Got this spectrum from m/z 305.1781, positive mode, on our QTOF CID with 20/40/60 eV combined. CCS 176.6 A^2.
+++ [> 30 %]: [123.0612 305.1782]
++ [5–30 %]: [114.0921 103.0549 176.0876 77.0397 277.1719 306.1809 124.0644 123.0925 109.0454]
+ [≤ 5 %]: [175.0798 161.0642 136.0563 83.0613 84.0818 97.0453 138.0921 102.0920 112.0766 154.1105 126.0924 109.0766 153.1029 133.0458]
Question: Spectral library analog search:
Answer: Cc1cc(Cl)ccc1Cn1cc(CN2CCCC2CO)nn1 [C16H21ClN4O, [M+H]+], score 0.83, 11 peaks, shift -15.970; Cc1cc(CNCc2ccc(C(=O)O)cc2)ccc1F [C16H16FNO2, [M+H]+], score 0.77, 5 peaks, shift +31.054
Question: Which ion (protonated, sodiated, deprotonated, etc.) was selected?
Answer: [M+H]+
Question: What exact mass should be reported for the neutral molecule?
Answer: 304.1699
Question: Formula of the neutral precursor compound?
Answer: C16H21FN4O
Question: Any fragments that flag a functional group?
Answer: 109.0454 = fluorobenzyl
Question: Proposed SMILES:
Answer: C(c1cn(Cc2ccc(F)cc2C)nn1)N1CCCC1CO
